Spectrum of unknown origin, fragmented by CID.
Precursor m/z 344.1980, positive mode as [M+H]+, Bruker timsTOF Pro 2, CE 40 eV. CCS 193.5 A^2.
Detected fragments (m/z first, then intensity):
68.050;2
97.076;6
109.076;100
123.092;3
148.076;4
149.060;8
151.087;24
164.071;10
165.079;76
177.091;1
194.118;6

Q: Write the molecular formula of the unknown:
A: C19H25N3O3
Q: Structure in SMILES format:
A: CCOc1cc2c(cc1NC(=O)CCc1cn(C)nc1C)OC(C)C2
